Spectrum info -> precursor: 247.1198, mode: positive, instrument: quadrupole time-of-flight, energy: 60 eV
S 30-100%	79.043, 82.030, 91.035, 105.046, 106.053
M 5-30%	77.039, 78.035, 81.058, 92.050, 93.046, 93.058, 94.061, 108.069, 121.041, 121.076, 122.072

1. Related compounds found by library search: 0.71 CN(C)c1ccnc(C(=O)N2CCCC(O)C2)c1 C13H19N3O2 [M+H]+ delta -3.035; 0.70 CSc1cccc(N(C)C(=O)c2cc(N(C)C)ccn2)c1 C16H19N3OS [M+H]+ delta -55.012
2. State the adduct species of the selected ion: [M+H]+
3. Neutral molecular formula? C12H14N4O2
4. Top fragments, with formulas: 106.053 C6H6N2+; 82.030 C4H4NO+; 79.043 C5H5N+
5. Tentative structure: c1cc(NC(=O)c2cc(C)no2)nc(N(C)C)c1
